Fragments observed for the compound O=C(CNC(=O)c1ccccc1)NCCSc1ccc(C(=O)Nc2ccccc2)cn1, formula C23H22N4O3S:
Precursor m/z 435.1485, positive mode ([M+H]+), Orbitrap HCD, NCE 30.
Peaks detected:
large: [205.097 257.074]
medium: [105.033 187.086 274.101]
small: [134.060 162.054 182.027 360.101]
